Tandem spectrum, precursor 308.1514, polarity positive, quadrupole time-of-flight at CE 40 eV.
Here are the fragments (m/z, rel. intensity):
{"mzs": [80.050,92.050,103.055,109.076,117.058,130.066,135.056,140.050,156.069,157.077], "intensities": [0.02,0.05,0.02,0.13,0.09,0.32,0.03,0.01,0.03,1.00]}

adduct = [M+H]+
neutral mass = 307.1433
fragments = 157.077 C10H9N2+; 117.058 C8H7N+; 109.076 C6H9N2+
formula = C17H17N5O
smiles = O=C(NCc1cccnc1)NCc1ccccc1-n1cccn1
